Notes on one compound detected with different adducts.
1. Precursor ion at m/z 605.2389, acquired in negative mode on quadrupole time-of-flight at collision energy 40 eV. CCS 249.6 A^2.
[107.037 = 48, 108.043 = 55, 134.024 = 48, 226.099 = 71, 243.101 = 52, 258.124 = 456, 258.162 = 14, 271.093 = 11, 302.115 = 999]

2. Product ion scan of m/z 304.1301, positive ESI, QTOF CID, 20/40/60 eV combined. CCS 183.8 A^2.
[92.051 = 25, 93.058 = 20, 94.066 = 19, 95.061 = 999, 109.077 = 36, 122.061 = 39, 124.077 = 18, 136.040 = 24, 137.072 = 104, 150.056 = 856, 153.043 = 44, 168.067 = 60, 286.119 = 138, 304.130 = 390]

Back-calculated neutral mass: 303.1231 from 605.2389 as [2M-H]-; 303.1228 from 304.1301 as [M+H]+.
Question: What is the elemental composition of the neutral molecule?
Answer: C15H17N3O4
Question: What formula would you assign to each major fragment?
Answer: from the [M+H]+ precursor, 286.119 C15H16N3O3+, 168.067 C8H10NO3+, 150.056 C8H8NO2+, 137.072 C7H9N2O+, 95.061 C5H7N2+
Question: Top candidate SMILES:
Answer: COc1cc(C(=O)O)ccc1NC(=O)CCc1cnn(C)c1
